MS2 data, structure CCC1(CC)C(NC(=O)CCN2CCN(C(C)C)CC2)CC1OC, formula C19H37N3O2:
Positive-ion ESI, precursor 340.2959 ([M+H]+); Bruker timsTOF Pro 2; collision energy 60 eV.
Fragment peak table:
141.140	1.00 "C8H17N2+"
140.131	0.02 "C8H16N2+"
139.125	0.03 "C8H15N2+"
126.116	0.05 "C7H14N2+"
111.092	0.03 "C6H11N2+"
99.094	0.18
98.097	0.87 "C6H12N+"
98.085	0.37 "C5H10N2+"
97.077	0.06 "C5H9N2+"
85.076	0.03 "C4H9N2+"
84.081	0.47 "C5H10N+"
84.069	0.06 "C4H8N2+"
83.061	0.04 "C4H7N2+"
82.066	0.05 "C5H8N+"
70.066	0.20 "C4H8N+"
Ion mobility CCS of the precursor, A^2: 194.8
